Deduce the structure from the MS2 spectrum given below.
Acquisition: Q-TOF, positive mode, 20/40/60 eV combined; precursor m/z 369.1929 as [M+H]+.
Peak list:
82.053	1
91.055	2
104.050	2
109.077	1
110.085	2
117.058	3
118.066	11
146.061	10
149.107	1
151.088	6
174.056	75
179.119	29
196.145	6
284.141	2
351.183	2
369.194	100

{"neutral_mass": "368.1848", "precursor_ion": "C20H25N4O3+", "fragments": "196.145 C10H18N3O+, 179.119 C10H15N2O+, 174.056 C10H8NO2+, 146.061 C9H8NO+, 118.066 C8H8N+", "diagnostic_ions": "91.055 = benzyl/tropylium", "formula": "C20H24N4O3", "rdbe": "11", "groups": "amide, lactam, benzene ring, imidazole", "smiles": "CCn1ccnc1C1OCCCC1NC(=O)c1ccc2c(c1)CCC(=O)N2"}
